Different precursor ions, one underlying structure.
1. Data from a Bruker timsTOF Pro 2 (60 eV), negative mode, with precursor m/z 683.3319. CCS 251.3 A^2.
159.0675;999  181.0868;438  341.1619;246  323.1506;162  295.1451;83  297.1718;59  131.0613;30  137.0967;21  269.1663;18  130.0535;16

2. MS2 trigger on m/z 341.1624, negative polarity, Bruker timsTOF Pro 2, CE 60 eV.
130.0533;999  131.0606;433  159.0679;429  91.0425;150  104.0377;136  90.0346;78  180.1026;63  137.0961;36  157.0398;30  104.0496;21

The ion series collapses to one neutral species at 342.1696 from 683.3319 as [2M-H]-, 342.1697 from 341.1624 as [M-H]-.
{"formula": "C18H22N4O3", "fragments": "from the [M-H]- precursor, 180.1026 C10H14NO2-, 159.0679 C8H7N4-, 137.0961 C9H13O-, 91.0425 C6H5N-, 90.0346 C6H4N-", "name": "1-({[3-(1H-1,2,3-triazol-1-yl)phenyl]carbamoyl}methyl)cycloheptane-1-carboxylic acid", "smiles": "O=C(CC1(C(=O)O)CCCCCC1)Nc1cccc(-n2ccnn2)c1"}
